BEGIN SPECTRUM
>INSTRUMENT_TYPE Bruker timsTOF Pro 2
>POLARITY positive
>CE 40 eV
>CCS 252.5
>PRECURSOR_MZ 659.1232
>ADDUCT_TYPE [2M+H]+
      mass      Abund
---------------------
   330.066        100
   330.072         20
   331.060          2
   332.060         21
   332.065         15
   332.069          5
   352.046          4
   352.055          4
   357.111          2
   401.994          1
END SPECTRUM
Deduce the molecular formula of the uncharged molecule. C16H12ClN3O3
Composition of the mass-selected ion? C32H25Cl2N6O6+
